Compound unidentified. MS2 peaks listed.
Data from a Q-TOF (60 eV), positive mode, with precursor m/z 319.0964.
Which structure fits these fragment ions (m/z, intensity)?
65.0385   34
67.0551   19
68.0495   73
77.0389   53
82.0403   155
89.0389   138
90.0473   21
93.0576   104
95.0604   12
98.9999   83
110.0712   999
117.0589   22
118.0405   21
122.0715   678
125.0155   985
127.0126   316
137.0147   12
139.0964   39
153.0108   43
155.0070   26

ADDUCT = [M+H]+
FRAGMENTS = 125.0155 C7H6Cl+; 122.0715 C6H8N3+; 110.0712 C5H8N3+
DIAGNOSTIC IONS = 125.0155 = chlorobenzyl; 77.0389 = phenyl
FORMULA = C15H15ClN4O2
RDBE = 10
SMILES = N(Cc1nnc2n1CCC2)C(=O)C1Cc2cc(Cl)ccc2O1
